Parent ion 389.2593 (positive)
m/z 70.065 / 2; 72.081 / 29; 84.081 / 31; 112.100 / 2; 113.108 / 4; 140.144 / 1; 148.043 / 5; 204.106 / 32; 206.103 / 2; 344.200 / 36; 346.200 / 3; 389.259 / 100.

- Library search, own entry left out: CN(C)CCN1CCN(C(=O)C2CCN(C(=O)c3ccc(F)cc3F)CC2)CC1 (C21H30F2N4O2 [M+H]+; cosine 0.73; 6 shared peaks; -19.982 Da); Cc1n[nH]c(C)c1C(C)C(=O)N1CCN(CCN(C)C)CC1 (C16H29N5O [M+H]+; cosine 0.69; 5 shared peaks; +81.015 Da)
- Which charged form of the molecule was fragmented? [M+H]+
- Monoisotopic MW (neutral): 388.2508
- Candidate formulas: C18H36N4O3S (+3.1 ppm), C15H32N8O4 (-6.8 ppm), C19H37N2O4P (+7.5 ppm); 30 CHNOPSFCl formulas within 10 ppm
- What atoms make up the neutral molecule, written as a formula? C18H36N4O3S
- Fragment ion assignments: 344.200 C16H30N3O3S+; 204.106 C9H18NO2S+; 148.043 C5H10NO2S+; 84.081 C5H10N+; 72.081 C4H10N+
- Unsaturation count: 3
- Proper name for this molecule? (2-{4-[1-(butane-1-sulfonyl)piperidine-2-carbonyl]piperazin-1-yl}ethyl)dimethylamine
- Best-matching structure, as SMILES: CCCCS(=O)(=O)N1CCCCC1C(=O)N1CCN(CCN(C)C)CC1
- Instrument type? Bruker timsTOF Pro 2
- CE: 20/40/60 eV combined
- CCS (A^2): 186.6
